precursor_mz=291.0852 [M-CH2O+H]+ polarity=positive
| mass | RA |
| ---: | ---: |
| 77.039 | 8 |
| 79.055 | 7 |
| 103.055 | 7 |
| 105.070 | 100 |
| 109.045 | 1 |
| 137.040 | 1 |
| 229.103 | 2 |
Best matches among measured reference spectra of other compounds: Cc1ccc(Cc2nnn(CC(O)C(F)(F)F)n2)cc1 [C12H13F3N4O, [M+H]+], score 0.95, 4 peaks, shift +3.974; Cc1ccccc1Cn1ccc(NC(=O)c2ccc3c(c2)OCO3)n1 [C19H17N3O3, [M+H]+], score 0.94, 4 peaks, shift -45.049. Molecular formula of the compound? C17H17FO3S. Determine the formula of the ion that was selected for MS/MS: C16H16FO2S+. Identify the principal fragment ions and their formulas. 105.070 C8H9+; 103.055 C8H7+; 77.039 C6H5+. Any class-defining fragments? 77.039 = phenyl. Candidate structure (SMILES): Cc1ccc(CS(=O)Cc2cc(F)cc3c2OCOC3)cc1. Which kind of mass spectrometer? Bruker timsTOF Pro 2. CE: stepped 20/40/60 eV.
